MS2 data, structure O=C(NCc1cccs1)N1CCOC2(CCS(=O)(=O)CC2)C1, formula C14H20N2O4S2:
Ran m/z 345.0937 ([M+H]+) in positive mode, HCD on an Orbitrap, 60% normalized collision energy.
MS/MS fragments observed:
232.065 2
204.069 2
166.086 13
163.042 23
145.032 7
122.060 3
97.010 100
88.039 13
81.070 34
80.062 8
79.054 16
70.028 75
60.044 3
53.038 4
44.049 8
42.034 12
